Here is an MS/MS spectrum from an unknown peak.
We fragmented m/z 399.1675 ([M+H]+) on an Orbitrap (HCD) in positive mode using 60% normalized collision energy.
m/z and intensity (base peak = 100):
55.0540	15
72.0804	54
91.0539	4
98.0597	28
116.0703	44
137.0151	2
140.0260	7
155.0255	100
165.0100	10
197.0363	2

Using [M+H]+, the arithmetic 399.1675 - 1.0073 gives 398.1602 Da for M.
Within 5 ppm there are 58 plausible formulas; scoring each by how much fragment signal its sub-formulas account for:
C18H27N2O6P -1.1 ppm, 100%
C13H22N10O3S +1.3 ppm, 97%
C19H27ClN2O5 -1.6 ppm, 100%
C19H28FN2O2PS +2.3 ppm, 99%
C11H24FN8O5P +2.7 ppm, 96%
Explained-intensity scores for C19H27ClN2O5 and C18H27N2O6P are indistinguishable; the molecular formula is C19H27ClN2O5 (-1.6 ppm, RDBE 7).
Going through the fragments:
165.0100 C9H6ClO+, loss of C10H22N2O4
155.0255 C8H8ClO+, loss of C11H20N2O4
140.0260 C7H7ClN+, loss of C12H21NO5
116.0703 C5H10NO2+, loss of C14H18ClNO3
98.0597 C5H8NO+, loss of C14H20ClNO4
72.0804 C4H10N+, loss of C15H18ClNO5; valine immonium
55.0540 C4H7+, loss of C15H21ClN2O5
What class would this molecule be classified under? Organic acids and derivatives > Peptidomimetics > Hybrid peptides
Taken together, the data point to (S,S)-Valifenalate (C19H27ClN2O5; c1(C(CC(=O)OC)NC(=O)C(NC(=O)OC(C)C)C(C)C)ccc(Cl)cc1).
